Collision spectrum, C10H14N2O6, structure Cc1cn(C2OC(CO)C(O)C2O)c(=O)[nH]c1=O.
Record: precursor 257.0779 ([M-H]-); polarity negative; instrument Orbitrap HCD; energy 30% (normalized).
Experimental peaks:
Ion m/z	int
41.9980	100
80.0500	4
96.0450	3
109.0405	4
124.0398	47
125.0350	65
167.0455	14
257.0773	6
